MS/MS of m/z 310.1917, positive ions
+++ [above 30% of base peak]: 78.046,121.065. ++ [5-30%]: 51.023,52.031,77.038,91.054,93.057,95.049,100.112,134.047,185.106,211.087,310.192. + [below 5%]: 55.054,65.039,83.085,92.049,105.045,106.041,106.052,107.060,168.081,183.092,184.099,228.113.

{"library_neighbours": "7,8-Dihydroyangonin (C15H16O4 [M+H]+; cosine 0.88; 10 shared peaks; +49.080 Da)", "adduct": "[M+H]+", "candidate_formulas": "C11H25ClFN7 (+0.1 ppm), C19H23N3O (+1.0 ppm), C9H21F2N9O (+2.3 ppm), C16H24FN3O2 (-2.7 ppm), C11H27N5O3S (+3.1 ppm); 8 CHNOPSFCl formulas within 5 ppm", "formula": "C19H23N3O", "diagnostic_ions": "77.038 = phenyl", "smiles": "c1cc(Nc2ccccc2)ccc1NC(=O)NC1CCCCC1", "instrument": "Orbitrap ID-X, MSn scans merged into one pseudo-MS2", "collision_energy": "stepped or merged NCE 20/30/40/60"}
